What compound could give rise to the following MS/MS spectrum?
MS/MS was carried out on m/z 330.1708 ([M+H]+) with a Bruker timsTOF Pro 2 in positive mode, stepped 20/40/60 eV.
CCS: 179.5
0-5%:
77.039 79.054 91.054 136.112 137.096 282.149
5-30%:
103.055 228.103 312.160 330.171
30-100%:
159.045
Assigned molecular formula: C19H23NO4. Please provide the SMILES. Cc1ccc2oc(C(=O)N3CCCC3C3COCCC3O)cc2c1.
